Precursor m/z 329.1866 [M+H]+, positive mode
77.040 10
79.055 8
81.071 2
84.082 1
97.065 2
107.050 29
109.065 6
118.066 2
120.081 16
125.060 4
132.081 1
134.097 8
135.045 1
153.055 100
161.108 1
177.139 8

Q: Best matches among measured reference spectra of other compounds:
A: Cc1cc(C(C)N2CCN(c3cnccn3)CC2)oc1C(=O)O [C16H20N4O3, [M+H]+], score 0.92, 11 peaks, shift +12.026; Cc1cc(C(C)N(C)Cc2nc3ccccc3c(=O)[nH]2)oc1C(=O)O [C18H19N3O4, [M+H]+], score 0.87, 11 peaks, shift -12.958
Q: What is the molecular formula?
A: C19H24N2O3
Q: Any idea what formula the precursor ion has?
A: C19H25N2O3+
Q: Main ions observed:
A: 177.139 C11H17N2+; 153.055 C8H9O3+; 120.081 C8H10N+; 107.050 C7H7O+; 77.040 C6H5+
Q: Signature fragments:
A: 77.040 = phenyl
Q: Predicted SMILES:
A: Cc1cc(C(C)N2CCN(c3ccccc3)C(C)C2)oc1C(=O)O
Q: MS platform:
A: Bruker timsTOF Pro 2
Q: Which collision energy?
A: 40 eV
Q: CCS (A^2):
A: 176.3
